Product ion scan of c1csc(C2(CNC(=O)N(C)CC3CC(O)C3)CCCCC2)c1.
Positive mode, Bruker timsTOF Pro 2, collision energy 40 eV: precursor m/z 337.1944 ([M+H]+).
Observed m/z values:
intense (over 30%)	142.087, 116.107, 98.097, 97.011, 88.039, 67.054
moderate (5 to 30%)	153.103, 110.990, 96.081, 95.086, 85.065, 82.065, 76.040, 65.039
faint (up to 5%)	222.096, 160.087, 141.103, 138.092, 124.076
